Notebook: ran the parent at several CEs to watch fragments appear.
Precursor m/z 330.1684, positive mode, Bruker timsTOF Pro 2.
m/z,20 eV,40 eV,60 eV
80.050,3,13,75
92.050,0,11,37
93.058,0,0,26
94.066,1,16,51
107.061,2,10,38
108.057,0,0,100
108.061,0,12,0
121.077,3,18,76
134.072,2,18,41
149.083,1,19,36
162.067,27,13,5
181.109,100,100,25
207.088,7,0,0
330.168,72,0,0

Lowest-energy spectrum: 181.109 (C8H13N4O+) on top. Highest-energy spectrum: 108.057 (C5H6N3+) on top.
{"adduct": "[M+H]+", "fragments": "181.109 C8H13N4O+, 162.067 C8H8N3O+, 149.083 C7H9N4+, 134.072 C7H8N3+, 121.077 C7H9N2+, 108.057 C5H6N3+, 107.061 C6H7N2+, 94.066 C6H8N+", "formula": "C15H19N7O2", "smiles": "COC1CN(Cc2cc(-c3cnn(C)c3)no2)CC1c1c[nH]nn1"}
